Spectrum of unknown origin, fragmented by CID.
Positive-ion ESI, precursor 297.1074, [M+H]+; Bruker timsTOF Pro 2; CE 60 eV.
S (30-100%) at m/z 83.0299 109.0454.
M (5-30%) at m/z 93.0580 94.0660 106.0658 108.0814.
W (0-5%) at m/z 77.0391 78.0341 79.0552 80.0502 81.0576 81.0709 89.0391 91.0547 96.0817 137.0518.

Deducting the [M+H]+ adduct from the precursor gives 297.1074 - 1.0073 = 296.1001 Da.
Accurate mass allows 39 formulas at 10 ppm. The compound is C14H17FN2O2S (+2.2 ppm, 7 rings plus double bonds).
Identify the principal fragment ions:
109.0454 C7H6F+, loss of C7H12N2O2S; fluorobenzyl
96.0817 C6H10N+, loss of C8H8FNO2S
91.0547 C7H7+, loss of C7H11FN2O2S
89.0391 C7H5+, loss of C7H13FN2O2S
77.0391 C6H5+, loss of C8H13FN2O2S; phenyl
Formula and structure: C14H17FN2O2S; Cc1ccc(S(=O)(=O)N(CCC#N)CC2CC2)cc1F
